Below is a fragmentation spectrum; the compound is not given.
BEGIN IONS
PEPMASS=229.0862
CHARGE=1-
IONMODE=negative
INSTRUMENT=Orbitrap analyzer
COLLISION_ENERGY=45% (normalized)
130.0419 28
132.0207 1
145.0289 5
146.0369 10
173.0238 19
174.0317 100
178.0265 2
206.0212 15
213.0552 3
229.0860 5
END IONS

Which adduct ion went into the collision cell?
[M-H]-
Monoisotopic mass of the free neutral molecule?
230.0943
Suggest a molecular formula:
C14H14O3
What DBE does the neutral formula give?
8
State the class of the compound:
Coumarins and derivatives / Hydroxycoumarins
Functional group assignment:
phenol; benzene ring; prenyl
Library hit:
Demethylsuberosin
In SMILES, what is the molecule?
CC(C)=CCc1cc2ccc(=O)oc2cc1O
Which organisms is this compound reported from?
Angelica gigas, Brosimum rubescens, Citrus sulcata, Citrus medica, among others
